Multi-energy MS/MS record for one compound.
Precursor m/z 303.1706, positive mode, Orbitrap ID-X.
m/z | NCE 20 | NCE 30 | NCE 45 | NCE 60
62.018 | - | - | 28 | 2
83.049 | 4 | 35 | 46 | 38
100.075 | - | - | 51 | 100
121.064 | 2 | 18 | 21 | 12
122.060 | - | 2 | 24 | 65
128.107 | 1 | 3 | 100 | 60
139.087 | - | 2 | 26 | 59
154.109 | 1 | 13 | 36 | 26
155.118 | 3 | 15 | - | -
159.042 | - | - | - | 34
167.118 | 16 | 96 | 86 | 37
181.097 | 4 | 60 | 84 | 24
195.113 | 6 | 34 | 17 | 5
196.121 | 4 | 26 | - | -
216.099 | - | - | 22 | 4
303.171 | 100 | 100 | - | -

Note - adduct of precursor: [M+H]+. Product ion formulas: 196.121 C10H16N2O2+, 195.113 C10H15N2O2+, 181.097 C9H13N2O2+, 167.118 C9H15N2O+, 155.118 C8H15N2O+, 154.109 C8H14N2O+, 139.087 C7H11N2O+, 122.060 C7H8NO+. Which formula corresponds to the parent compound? C17H22N2O3. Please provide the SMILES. Cc1ccccc1OCC(=O)NN=C1CC(=O)CC(C)(C)C1.
